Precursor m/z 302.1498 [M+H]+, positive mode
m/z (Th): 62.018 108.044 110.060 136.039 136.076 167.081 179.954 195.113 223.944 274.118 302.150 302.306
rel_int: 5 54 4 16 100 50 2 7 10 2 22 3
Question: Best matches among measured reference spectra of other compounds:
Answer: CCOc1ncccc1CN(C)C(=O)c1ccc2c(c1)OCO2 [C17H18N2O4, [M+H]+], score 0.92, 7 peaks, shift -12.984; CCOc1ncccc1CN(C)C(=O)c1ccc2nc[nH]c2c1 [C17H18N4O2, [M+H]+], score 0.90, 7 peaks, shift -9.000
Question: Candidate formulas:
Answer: C16H19N3O3 (-0.4 ppm), C12H23F3NO2P (+2.2 ppm), C10H20N7O2P (+3.0 ppm), C10H25Cl2N5O (-3.6 ppm), C9H16FN9O2 (+4.7 ppm); 15 CHNOPSFCl formulas within 5 ppm
Question: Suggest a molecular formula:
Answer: C16H19N3O3
Question: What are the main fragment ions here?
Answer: 195.113 C10H15N2O2+; 167.081 C8H11N2O2+; 136.076 C8H10NO+; 136.039 C7H6NO2+; 108.044 C6H6NO+
Question: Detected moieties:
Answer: amide; methoxy; pyridine
Question: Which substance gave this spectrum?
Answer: N-[(2-ETHOXYPYRIDIN-3-YL)METHYL]-6-METHOXY-N-METHYLPYRIDINE-3-CARBOXAMIDE
Question: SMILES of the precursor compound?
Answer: c1(OCC)ncccc1CN(C)C(=O)c1ccc(OC)nc1
Question: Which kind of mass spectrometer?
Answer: Orbitrap ID-X
Question: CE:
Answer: NCE 20%
